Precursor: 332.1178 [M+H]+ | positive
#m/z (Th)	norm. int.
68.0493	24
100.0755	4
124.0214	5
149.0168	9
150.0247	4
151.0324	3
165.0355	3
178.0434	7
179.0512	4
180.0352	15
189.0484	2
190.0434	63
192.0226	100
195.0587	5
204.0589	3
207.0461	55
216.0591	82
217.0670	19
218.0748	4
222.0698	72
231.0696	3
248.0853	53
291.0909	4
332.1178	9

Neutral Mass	331.1103
Candidate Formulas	C15H17N5O2S (+0.7 ppm), C11H20ClF2N3O4 (-1.6 ppm), C9H20Cl2FN7O (+4.5 ppm), C10H17F4N5OS (+4.6 ppm); 29 CHNOPSFCl formulas within 5 ppm
Formula	C15H17N5O2S
Smiles	COC1CC(c2nnc(C)o2)N(c2ncnc3sc(C)cc23)C1
Instrument	Orbitrap ID-X
Collision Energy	NCE 45
